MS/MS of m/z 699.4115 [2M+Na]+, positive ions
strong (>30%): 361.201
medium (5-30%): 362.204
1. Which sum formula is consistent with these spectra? C20H26N4O
2. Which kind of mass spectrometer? Bruker timsTOF Pro 2
3. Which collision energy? 20/40/60 eV combined
4. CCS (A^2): 282.0
